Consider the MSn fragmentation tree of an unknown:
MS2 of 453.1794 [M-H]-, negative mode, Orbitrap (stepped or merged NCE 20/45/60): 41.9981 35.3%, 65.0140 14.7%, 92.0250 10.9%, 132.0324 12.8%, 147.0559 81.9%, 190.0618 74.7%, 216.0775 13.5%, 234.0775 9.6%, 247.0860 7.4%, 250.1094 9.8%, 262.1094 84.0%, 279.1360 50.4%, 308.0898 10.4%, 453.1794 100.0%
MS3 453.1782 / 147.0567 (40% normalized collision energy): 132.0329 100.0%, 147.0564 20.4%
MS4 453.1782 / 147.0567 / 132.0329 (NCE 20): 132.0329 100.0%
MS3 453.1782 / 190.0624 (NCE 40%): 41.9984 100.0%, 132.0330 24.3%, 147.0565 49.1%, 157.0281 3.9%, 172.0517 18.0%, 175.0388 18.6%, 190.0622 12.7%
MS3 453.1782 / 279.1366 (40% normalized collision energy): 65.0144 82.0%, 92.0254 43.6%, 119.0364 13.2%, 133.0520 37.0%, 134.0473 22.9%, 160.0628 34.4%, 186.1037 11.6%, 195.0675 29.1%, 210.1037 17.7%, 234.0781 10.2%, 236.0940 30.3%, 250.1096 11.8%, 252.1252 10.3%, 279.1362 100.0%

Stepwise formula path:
C24H21N8O2-, minus C16H14N6O gives C8H7N2O-, minus CH3 gives C7H4N2O-
C24H21N8O2-, minus C15H13N5 gives C9H8N3O2-
C24H21N8O2-, minus C9H6N2O2 gives C15H15N6-
Question: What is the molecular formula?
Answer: C24H22N8O2
Question: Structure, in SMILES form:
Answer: Cn1c(=O)[nH]c2ccc(C(=O)NCCC3CN(c4ncnc5[nH]ncc45)c4ccccc43)cc21
